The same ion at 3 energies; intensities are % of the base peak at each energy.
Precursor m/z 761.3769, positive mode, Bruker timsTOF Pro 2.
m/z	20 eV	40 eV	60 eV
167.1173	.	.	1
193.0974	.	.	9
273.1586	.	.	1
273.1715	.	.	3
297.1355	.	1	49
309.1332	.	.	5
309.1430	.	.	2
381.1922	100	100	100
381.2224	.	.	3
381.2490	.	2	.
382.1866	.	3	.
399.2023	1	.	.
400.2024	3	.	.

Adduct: [2M+H]+
Formula: C21H24N4O3
Smiles: Cc1nc(-c2cccc(NC(=O)c3cnn(C4CCOCC4)c3C)c2)oc1C
Name: N-[3-(4,5-dimethyl-1,3-oxazol-2-yl)phenyl]-5-methyl-1-(oxan-4-yl)-1H-pyrazole-4-carboxamide
